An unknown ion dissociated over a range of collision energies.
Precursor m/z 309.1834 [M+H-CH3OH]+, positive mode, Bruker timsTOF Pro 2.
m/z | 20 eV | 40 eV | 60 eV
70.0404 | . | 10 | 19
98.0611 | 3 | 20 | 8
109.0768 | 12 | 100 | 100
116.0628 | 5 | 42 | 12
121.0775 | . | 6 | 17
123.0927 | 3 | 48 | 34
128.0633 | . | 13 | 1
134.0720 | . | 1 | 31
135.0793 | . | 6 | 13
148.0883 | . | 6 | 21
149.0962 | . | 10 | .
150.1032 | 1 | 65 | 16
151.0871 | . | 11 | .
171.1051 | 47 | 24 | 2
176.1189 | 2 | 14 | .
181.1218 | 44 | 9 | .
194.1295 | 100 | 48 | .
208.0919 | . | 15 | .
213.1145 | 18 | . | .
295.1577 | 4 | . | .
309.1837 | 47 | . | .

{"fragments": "213.1145 C12H13N4+, 176.1189 C10H14N3+, 150.1032 C8H12N3+, 148.0883 C8H10N3+, 135.0793 C7H9N3+, 134.0720 C7H8N3+, 123.0927 C7H11N2+, 121.0775 C7H9N2+", "formula": "C18H24N6O", "smiles": "Cc1nccc(N2CCN(C(=O)NCCc3ccncc3C)CC2)n1", "name": "N-[2-(3-methylpyridin-4-yl)ethyl]-4-(2-methylpyrimidin-4-yl)piperazine-1-carboxamide"}
